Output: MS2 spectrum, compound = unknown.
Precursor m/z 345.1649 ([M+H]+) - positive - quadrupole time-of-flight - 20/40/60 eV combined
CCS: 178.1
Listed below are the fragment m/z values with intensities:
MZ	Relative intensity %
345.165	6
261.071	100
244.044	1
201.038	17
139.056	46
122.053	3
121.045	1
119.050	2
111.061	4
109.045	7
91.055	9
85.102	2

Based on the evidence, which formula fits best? C16H25FN2O3S
What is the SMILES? CCC(C)(CC)NC(=O)NC(C)c1ccc(S(C)(=O)=O)c(F)c1
Record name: 1-[1-(3-fluoro-4-methanesulfonylphenyl)ethyl]-3-(3-methylpentan-3-yl)urea
